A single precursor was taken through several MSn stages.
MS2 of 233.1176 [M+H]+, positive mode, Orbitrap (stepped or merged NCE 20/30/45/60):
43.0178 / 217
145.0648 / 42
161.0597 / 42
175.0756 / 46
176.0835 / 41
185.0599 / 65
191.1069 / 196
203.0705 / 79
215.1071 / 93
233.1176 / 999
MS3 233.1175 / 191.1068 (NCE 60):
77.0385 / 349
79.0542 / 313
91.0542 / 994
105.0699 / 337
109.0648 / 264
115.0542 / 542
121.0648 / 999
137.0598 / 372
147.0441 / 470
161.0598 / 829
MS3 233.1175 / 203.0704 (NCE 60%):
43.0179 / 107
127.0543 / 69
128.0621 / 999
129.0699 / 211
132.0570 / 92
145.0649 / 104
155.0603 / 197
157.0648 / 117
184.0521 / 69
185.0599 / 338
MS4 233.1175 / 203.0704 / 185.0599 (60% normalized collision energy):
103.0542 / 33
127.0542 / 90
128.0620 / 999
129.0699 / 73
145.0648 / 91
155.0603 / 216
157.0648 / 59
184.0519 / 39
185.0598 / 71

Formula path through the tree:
C14H17O3+, minus C2H2O gives C12H15O2+
C14H17O3+, minus C2H6 gives C12H11O3+, minus H2O gives C12H9O2+
Q: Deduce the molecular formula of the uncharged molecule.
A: C14H16O3
Q: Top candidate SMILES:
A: COc1cc2c(cc1C(C)=O)C=CC(C)(C)O2
Q: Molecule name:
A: Encecalin
Q: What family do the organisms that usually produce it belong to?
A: Asteraceae
